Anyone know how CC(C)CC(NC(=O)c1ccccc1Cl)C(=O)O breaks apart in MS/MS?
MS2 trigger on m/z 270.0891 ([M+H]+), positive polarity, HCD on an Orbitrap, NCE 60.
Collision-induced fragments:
138.9941 <1.00>
139.0054 <0.43>
129.0097 <0.15>
111.0436 <0.04>
110.9992 <0.03>
93.0330 <0.03>
75.0225 <0.02>
